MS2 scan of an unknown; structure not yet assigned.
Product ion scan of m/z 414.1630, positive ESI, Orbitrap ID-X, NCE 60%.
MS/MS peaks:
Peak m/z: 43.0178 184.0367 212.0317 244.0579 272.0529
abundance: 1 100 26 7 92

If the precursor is [M+H]+, then M = 414.1630 - 1.0073 = 413.1557 Da.
Accurate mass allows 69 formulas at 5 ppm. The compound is C19H22F3N3O4 (-1.3 ppm, 9 rings plus double bonds).
Going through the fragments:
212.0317 C10H5F3NO+, loss of C9H18N2O3
184.0367 C9H5F3N+, loss of C10H18N2O4
Portions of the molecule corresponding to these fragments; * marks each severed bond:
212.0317 *c1nc(-c2cccc(C(F)(F)F)c2)oc1*
The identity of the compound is COCCN(CC(=O)N(C)C)C(=O)c1nc(-c2cccc(C(F)(F)F)c2)oc1C, formula C19H22F3N3O4.
